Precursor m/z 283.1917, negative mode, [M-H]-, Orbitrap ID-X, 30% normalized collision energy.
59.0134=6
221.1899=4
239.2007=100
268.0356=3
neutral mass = 284.1988
formula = C16H28O4
fragments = 239.2007 C15H27O2-; 59.0134 C2H3O2-
class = Organoheterocyclic compounds / Oxepanes
smiles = CCCCCCC1OC23OC1CCC2CCC(O)C3O
